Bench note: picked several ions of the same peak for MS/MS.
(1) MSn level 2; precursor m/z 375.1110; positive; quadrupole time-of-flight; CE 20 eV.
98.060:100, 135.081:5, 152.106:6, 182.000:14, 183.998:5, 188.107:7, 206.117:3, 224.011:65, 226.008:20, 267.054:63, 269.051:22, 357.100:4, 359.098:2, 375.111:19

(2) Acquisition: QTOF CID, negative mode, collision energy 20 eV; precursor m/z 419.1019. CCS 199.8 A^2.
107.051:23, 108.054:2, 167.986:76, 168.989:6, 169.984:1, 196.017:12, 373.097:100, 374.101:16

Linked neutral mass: 374.1037 from 375.1110 as [M+H]+; 374.1037 from 419.1019 as [M+HCOO]-
formula	C19H19ClN2O4
fragments	from the [M+H]+ precursor, 267.054 C12H12ClN2O3+; 224.011 C10H7ClNO3+; 188.107 C12H14NO+; 182.000 C8H5ClNO2+; 98.060 C5H8NO+
smiles	c12cc(Cl)ccc1n(CCC(=O)NCCOc1ccc(C)cc1)c(=O)o2
